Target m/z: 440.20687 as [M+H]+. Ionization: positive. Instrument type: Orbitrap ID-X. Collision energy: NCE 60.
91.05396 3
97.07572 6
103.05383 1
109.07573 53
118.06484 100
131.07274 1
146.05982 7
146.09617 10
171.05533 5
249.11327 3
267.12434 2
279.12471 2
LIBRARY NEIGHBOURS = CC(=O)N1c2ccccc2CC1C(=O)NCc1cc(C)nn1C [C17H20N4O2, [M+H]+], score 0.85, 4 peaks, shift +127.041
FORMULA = C26H25N5O2
SMILES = Cc1cc(C)n(-c2nc(-c3ccccc3)cc(=O)n2CC(=O)N2CCCc3ccccc32)n1
